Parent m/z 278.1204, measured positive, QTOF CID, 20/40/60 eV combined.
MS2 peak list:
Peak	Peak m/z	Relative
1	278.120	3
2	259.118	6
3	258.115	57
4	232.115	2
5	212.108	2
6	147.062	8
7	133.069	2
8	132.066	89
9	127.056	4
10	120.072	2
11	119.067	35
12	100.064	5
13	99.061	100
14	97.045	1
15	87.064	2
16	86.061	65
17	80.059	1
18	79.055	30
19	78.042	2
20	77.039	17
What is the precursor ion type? [M+H]+. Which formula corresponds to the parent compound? C12H17F2NO4. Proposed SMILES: O=C(O)C1COCCN1C(=O)C1CCC(F)(F)CC1.
